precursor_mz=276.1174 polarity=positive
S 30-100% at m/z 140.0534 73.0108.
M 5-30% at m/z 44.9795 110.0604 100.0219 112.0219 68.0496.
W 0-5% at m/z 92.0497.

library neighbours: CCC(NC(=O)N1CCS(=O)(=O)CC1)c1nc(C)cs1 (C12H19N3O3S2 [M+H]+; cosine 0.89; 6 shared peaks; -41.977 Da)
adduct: [M+H]+
neutral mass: 275.1092
candidate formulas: C6H19ClFN7S (+2.2 ppm), C14H17N3OS (+3.2 ppm), C13H22ClNOS (-3.4 ppm); 12 CHNOPSFCl formulas within 5 ppm
formula: C14H17N3OS
fragments: 140.0534 C7H10NS+; 100.0219 C4H6NS+; 68.0496 C4H6N+
groups: amide; pyridine; thiazole
smiles: Cc1cccc(C(=O)NC(C)(C)c2nc(C)cs2)n1
instrument: Orbitrap ID-X
collision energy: NCE 60%
